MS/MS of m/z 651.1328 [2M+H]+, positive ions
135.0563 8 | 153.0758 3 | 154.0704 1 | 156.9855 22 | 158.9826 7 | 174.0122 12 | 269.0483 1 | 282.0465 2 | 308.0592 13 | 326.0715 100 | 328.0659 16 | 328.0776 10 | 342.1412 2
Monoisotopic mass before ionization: 325.0629. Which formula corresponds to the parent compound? C14H13ClFN3O3. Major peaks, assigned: 174.0122 C7H6ClFNO+, 156.9855 C7H3ClFO+. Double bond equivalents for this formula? 9. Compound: 2-chloro-3-fluoro-N-[(3S,4S)-4-(1H-pyrazol-4-yloxy)oxolan-3-yl]benzamide. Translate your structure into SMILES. [nH]1cc(OC2COCC2NC(=O)c2cccc(F)c2Cl)cn1. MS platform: Bruker timsTOF Pro 2. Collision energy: 40 eV. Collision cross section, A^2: 236.2.
